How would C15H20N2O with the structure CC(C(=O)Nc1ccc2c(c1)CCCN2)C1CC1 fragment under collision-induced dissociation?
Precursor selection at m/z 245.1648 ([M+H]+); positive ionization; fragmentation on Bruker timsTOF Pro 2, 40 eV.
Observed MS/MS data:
[217.134,0.06],[175.086,0.02]
[174.078,0.04],[173.071,0.03]
[147.092,1.00],[147.057,0.04]
[133.089,0.02],[132.081,0.03]
[132.068,0.06],[130.065,0.03]
[121.077,0.11],[120.081,0.03]
CCS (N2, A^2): 160.2
